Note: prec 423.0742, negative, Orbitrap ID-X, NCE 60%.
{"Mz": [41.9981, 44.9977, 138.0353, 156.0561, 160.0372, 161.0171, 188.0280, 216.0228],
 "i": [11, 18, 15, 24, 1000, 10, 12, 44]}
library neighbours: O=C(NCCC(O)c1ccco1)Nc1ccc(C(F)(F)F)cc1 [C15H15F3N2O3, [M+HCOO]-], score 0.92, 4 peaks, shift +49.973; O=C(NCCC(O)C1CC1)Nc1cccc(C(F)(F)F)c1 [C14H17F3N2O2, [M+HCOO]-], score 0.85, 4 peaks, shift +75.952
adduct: [M+HCOO]-
candidate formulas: C17H13F3N4OS (-0.6 ppm), C15H15F4N2O3P (+0.9 ppm), C10H16F6O8 (+2.8 ppm); 83 CHNOPSFCl formulas within 5 ppm
formula: C17H13F3N4OS
fragments: 160.0372 C7H5F3N-
groups: urea; benzene ring; thiophene; trifluoromethyl
smiles: O=C(NCc1nccnc1-c1ccsc1)Nc1ccc(C(F)(F)F)cc1
